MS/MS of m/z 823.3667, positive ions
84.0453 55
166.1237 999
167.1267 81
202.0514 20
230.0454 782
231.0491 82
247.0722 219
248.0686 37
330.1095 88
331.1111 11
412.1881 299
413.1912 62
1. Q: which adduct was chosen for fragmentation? [2M+H]+
2. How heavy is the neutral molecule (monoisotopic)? 411.1794
3. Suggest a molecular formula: C22H25N3O5
4. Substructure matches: amide, lactam, benzene ring
5. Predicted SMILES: O=C(NC1CC(=O)N(C2CCCCC2)C1)c1ncoc1-c1ccc2c(c1)OCCO2
6. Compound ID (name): N-(1-cyclohexyl-5-oxopyrrolidin-3-yl)-5-(2,3-dihydro-1,4-benzodioxin-6-yl)-1,3-oxazole-4-carboxamide
7. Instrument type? Bruker timsTOF Pro 2
8. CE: 60 eV
9. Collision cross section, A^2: 280.0
